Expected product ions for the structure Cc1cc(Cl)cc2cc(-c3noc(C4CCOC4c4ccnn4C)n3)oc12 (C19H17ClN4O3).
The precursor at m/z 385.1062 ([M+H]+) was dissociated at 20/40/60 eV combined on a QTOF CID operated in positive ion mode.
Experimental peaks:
385.107 (100, C19H18ClN4O3+), 109.040 (19, C5H5N2O+), 205.017 (17, C10H6ClN2O+), 69.034 (14, C4H5O+), 123.056 (13, C6H7N2O+), 95.061 (12, C5H7N2+), 179.082 (11), 124.063 (10), 109.077 (7, C6H9N2+), 96.068 (5, C5H8N2+), 96.045 (4, C5H6NO+), 207.032 (3, C10H8ClN2O+), 111.056 (3, C5H7N2O+), 121.076 (2, C7H9N2+), 179.038 (2), 108.045 (2, C6H6NO+)
CCS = 199.3
